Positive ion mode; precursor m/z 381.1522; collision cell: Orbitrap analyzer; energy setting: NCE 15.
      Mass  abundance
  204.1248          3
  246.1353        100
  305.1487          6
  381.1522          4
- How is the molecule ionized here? [M+H]+
- Best-fit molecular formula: C15H20N6O6
- What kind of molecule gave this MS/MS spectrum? Purine nucleosides
- SMILES: O=[N+]([O-])OCC1OC(n2cnc3c(NC4CCCC4)ncnc32)C(O)C1O
- Compound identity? Trabodenoson
